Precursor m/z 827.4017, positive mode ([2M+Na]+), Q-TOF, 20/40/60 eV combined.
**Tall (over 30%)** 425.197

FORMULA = C21H27FN4O3
